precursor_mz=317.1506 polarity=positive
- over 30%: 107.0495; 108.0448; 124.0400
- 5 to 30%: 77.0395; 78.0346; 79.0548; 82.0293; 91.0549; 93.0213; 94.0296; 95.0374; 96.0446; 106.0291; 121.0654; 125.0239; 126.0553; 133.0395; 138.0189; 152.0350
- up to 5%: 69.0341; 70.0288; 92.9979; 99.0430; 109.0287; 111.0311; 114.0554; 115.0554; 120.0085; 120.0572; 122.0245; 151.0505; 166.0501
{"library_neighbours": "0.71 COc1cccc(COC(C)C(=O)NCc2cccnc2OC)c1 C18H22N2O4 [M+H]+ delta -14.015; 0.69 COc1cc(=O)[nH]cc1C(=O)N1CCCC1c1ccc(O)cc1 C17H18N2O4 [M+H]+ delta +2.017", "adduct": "[M+H]+", "candidate_formulas": "C13H27F2O2PS (-1.3 ppm), C15H25O5P (-2.0 ppm), C17H20N2O4 (+3.2 ppm), C17H20F4O (-5.4 ppm); 46 CHNOPSFCl formulas within 10 ppm", "formula": "C17H20N2O4", "fragments": "152.0350 C7H6NO3+, 124.0400 C6H6NO2+, 121.0654 C8H9O+, 108.0448 C6H6NO+, 107.0495 C7H7O+, 94.0296 C5H4NO+, 78.0346 C5H4N+, 77.0395 C6H5+", "rdbe": "9", "smiles": "COc1cc(=O)[nH]cc1C(=O)N(C)C(C)Cc1ccc(O)cc1", "instrument": "Bruker timsTOF Pro 2", "collision_energy": "60 eV", "ccs": "173.4"}
